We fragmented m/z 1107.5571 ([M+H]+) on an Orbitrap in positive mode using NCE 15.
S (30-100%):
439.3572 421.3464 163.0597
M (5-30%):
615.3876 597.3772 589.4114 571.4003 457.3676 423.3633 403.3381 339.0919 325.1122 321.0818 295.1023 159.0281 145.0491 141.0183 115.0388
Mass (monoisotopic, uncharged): 1106.5509
What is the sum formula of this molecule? C53H86O24
What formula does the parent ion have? C53H87O24+
What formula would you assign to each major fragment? 339.0919 C12H19O11+; 325.1122 C12H21O10+; 321.0818 C12H17O10+; 295.1023 C11H19O9+; 163.0597 C6H11O5+; 159.0281 C6H7O5+; 145.0491 C6H9O4+; 115.0388 C5H7O3+
Which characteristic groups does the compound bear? carboxylic acid; alcohol; glycoside
Resolved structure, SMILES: CC1(C)CC2C3=CCC4C5(C)CCC(OC6OC(C(=O)O)C(O)C(O)C6OC6OC(CO)C(O)C(O)C6O)C(C)(CO)C5CCC4(C)C3(C)CCC2(C)C(OC2OCC(O)C(OC3OC(CO)C(O)C(O)C3O)C2O)C1O
